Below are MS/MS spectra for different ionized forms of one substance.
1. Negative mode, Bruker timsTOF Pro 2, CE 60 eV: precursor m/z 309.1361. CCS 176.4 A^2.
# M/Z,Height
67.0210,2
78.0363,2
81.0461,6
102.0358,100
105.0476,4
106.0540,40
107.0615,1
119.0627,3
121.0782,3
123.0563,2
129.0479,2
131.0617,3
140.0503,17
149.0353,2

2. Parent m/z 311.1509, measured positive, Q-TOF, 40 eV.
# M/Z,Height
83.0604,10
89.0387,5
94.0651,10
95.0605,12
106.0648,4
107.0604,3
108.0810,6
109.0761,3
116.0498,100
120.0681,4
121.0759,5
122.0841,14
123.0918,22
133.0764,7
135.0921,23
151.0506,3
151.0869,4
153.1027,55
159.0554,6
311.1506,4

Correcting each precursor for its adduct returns 310.1434 from 309.1361 as [M-H]-; 310.1436 from 311.1509 as [M+H]+.
FORMULA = C17H18N4O2
FRAGMENTS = from the [M+H]+ precursor, 153.1027 C8H13N2O+; 135.0921 C8H11N2+; 123.0918 C7H11N2+; 122.0841 C7H10N2+; 116.0498 C8H6N+
SMILES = Cn1nccc1C1OCCC1C(=O)NCc1cccc(C#N)c1
